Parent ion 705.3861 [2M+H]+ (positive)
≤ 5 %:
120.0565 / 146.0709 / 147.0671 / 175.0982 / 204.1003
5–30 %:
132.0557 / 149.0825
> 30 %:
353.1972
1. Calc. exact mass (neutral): 352.1899
2. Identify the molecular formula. C20H24N4O2
3. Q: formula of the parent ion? C40H49N8O4+
4. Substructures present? amide; benzene ring; pyridine
5. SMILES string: CC(Oc1cccc(C(C)(C)C)c1)C(=O)NCc1nnc2ccccn12
6. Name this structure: 2-(3-tert-butylphenoxy)-N-({[1,2,4]triazolo[4,3-a]pyridin-3-yl}methyl)propanamide
7. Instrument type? Bruker timsTOF Pro 2
8. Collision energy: 20/40/60 eV combined
9. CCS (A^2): 264.1
